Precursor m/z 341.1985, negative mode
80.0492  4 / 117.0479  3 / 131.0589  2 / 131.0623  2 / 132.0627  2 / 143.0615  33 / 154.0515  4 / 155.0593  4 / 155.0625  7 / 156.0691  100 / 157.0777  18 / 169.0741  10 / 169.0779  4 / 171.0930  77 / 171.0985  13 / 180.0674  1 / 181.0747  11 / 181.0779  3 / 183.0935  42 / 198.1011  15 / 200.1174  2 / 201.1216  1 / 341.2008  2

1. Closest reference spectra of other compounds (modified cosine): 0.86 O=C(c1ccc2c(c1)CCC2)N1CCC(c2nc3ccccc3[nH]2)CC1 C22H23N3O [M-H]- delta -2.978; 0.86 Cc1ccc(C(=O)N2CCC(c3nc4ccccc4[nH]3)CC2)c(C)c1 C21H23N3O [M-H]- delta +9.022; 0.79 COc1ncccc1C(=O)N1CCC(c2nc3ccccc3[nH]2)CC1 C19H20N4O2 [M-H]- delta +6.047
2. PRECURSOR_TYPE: [M-H]-
3. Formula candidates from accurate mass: C19H26N4O2 (+0.6 ppm), C12H26N10S (-1.4 ppm), C16H32F2O3S (+5.1 ppm); 32 CHNOPSFCl formulas within 10 ppm
4. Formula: C19H26N4O2
5. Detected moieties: methoxy, urea, benzene ring, piperidine, imidazole
6. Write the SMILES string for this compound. COC1CCN(C(=O)N2CCC(c3nc4ccccc4[nH]3)CC2)CC1
7. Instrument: Bruker timsTOF Pro 2
8. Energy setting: 60 eV
9. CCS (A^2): 194.3
